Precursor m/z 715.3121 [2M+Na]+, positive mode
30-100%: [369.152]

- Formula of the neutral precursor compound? C15H21F3N4O2
- Instrument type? Bruker timsTOF Pro 2
- CE: stepped 20/40/60 eV
- CCS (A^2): 260.0
